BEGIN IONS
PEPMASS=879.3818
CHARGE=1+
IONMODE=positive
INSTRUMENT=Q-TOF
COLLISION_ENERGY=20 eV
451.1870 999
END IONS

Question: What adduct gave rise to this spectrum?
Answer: [2M+Na]+
Question: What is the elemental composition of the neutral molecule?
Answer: C24H24N6O2
Question: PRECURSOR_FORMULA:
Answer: C48H48N12NaO4+
